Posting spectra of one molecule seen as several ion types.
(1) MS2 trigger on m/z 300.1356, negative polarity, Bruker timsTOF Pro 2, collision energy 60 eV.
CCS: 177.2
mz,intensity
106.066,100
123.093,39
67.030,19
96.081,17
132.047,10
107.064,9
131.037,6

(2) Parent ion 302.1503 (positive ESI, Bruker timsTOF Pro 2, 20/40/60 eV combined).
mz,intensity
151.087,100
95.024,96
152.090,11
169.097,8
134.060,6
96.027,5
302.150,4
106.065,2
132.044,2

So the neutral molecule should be 301.1429 from 300.1356 as [M-H]-, 301.1430 from 302.1503 as [M+H]+.
FORMULA: C16H19N3O3
FRAGMENTS: from the [M+H]+ precursor, 151.087 C8H11N2O+; 134.060 C8H8NO+; 95.024 C4H3N2O+
SMILES: CC(C)Cn1cc(C(=O)Nc2ccccc2CC(=O)O)cn1
